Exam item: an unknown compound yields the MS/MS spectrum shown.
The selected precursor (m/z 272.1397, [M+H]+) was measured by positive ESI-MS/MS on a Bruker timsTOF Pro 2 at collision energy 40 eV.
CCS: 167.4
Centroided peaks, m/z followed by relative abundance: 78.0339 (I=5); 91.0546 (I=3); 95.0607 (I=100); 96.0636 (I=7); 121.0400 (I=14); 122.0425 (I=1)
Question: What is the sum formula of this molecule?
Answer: C15H17N3O2
Question: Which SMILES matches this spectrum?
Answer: O=C(Nc1ccncc1)NC(CO)Cc1ccccc1
